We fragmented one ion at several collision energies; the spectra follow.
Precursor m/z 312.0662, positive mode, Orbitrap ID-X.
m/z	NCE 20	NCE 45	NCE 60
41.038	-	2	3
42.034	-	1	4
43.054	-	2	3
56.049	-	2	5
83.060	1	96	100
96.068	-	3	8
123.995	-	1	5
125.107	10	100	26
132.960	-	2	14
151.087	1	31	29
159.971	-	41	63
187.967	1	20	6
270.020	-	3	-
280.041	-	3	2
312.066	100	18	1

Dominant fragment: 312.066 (C14H16Cl2N3O+) at low energy, 83.060 (C4H7N2+) at high energy.
What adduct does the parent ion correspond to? [M+H]+. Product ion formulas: 187.967 C7H4Cl2NO+; 159.971 C6H4Cl2N+; 151.087 C8H11N2O+; 125.107 C7H13N2+; 83.060 C4H7N2+. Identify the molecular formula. C14H15Cl2N3O. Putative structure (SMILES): c1(C(=O)Nc2cccc(Cl)c2Cl)cc(CCC)nn1C. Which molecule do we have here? N-(2,3-dichlorophenyl)-2-methyl-5-propylpyrazole-3-carboxamide.
